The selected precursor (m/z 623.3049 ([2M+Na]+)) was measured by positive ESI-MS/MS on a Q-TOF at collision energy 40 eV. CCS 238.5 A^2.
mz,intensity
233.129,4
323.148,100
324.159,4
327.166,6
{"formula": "C16H20N4O2", "smiles": "C1CCN(C(=O)CCc2nc(-c3ccncc3)no2)CC1C"}
